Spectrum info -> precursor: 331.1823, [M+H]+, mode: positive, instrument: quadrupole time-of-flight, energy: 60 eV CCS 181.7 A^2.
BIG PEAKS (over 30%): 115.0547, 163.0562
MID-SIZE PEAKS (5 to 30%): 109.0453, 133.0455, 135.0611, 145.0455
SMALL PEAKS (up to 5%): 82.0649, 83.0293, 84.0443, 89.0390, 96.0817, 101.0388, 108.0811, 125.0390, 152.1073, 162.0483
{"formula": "C19H23FN2O2", "smiles": "Cc1c(CNC(=O)C2CC2C2CCNCC2)oc2ccc(F)cc12"}
